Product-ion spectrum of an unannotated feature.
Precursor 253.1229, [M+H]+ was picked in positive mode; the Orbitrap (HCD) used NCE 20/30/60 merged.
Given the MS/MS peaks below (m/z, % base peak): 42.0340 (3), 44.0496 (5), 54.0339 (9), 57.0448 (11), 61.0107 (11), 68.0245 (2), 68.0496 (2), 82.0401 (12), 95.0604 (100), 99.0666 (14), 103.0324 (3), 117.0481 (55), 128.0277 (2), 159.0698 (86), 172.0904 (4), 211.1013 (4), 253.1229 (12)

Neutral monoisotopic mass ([M+H]+): 253.1229 - 1.0073 = 252.1156 Da
Even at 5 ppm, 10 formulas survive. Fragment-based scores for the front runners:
C10H16N6S -0.4 ppm, 100%
C7H14F2N6O2 +3.9 ppm, 49%
C7H17FN6OS -4.9 ppm, 99%
Of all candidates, C10H16N6S explains the product ions best (-0.4 ppm, RDBE 6).
Product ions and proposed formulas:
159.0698 C5H11N4S+, loss of C5H6N2
117.0481 C4H9N2S+, loss of C6H8N4
99.0666 C3H7N4+, loss of C7H10N2S
95.0604 C5H7N2+, loss of C5H10N4S
82.0401 C3H4N3+, loss of C7H13N3S
Fragment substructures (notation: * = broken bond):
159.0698 *SCCNC(=NC)NC#N
117.0481 *SCCNC(*)=NC
99.0666 *NC(=NC)NC#N
95.0604 *Cc1nc[nH]c1C
Name: cimetidine; Formula: C10H16N6S; SMILES: CN=C(NC#N)NCCSCc1nc[nH]c1C
